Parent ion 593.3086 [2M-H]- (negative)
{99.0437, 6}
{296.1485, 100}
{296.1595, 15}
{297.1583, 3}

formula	C15H23NO5
name	1-[1-(cyclobutoxycarbonyl)-3-hydroxypiperidin-3-yl]cyclobutane-1-carboxylic acid
smiles	O=C(OC1CCC1)N1CCCC(O)(C2(C(=O)O)CCC2)C1
instrument	Bruker timsTOF Pro 2
collision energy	40 eV
ccs	238.8
